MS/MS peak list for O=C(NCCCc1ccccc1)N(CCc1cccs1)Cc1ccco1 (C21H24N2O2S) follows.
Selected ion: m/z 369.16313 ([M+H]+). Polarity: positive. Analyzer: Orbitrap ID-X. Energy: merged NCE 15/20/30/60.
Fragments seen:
53.03839: 6%; 81.03327: 65%;
91.05392: 3%; 110.05989: 20%;
111.02604: 100%; 123.02597: 2%;
136.11196: 4%; 140.05272: 76%;
166.03212: 5%; 191.05248: 10%;
208.07921: 13%; 301.13715: 64%;
369.16292: 21%
